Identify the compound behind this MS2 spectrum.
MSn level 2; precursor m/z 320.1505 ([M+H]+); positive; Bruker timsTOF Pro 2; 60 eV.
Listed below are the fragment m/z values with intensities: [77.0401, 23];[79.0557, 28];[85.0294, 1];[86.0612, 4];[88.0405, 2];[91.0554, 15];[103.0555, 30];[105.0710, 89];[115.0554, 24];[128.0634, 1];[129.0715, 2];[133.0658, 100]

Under [M+H]+, neutral M equals 320.1505 - 1.0073 = 319.1432 Da.
With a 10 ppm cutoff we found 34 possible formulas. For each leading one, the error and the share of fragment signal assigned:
C15H18FN5O2 -3.9 ppm, 100%
C17H21NO5 +3.9 ppm, 100%
C16H22N3O2P -5.5 ppm, 100%
Although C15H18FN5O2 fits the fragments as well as C17H21NO5 does, the formula is C17H21NO5 (+3.9 ppm, RDBE 8).
Formulas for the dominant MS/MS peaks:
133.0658 C9H9O+, loss of C8H13NO4
115.0554 C9H7+, loss of C8H15NO5
105.0710 C8H9+, loss of C9H13NO5
103.0555 C8H7+, loss of C9H15NO5
91.0554 C7H7+, loss of C10H15NO5; benzyl/tropylium
86.0612 C4H8NO+, loss of C13H14O4
79.0557 C6H7+, loss of C11H15NO5
77.0401 C6H5+, loss of C11H17NO5; phenyl
With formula C17H21NO5, the structure that explains the spectrum is O=C(O)CC1CN(C(=O)CC2OCCc3ccccc32)CCO1.
Note: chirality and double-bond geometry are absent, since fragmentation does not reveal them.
